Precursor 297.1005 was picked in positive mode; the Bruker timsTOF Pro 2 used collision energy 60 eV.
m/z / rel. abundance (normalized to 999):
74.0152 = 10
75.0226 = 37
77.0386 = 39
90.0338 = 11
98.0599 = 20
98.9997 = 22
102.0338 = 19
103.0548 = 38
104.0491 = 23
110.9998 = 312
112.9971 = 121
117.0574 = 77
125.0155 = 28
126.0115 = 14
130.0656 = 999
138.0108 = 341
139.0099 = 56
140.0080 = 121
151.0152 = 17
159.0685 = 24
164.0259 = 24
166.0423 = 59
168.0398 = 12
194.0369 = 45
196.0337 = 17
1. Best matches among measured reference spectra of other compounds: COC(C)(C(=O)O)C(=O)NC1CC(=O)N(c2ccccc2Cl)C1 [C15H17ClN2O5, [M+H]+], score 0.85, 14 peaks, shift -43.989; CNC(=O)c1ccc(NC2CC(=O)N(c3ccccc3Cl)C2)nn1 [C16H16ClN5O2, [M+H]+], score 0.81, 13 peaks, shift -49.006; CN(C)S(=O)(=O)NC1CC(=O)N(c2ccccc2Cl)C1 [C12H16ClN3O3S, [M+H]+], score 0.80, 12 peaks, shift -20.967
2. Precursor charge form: [M+H]+
3. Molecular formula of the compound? C14H17ClN2O3
4. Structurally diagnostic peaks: 125.0155 = chlorobenzyl; 77.0386 = phenyl
5. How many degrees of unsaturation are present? 7
6. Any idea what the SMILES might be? CC(C)(O)C(=O)NC1CC(=O)N(c2ccccc2Cl)C1
